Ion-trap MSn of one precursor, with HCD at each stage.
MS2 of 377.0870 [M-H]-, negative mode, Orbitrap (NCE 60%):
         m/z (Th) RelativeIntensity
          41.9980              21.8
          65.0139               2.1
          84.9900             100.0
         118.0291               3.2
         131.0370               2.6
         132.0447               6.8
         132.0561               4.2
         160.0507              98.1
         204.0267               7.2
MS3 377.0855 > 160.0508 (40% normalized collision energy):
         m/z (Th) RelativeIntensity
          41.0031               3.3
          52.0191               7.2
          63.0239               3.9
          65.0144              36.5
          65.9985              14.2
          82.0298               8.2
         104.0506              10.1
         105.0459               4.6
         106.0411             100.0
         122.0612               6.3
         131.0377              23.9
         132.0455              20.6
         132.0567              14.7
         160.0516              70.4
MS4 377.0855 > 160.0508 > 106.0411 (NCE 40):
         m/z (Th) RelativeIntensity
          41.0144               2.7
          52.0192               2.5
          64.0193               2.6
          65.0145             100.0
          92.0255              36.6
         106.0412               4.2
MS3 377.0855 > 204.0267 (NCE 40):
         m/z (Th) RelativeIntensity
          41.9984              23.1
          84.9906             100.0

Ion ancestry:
C17H12F3N4O3- -(C9H6F3NO2)-> C8H6N3O- -(C3H2O)-> C5H4N3-
Formula	C17H13F3N4O3
Smiles	O=C(c1cccc(OC(F)(F)F)c1)N1CCc2nc3cc[nH]n3c(=O)c2C1
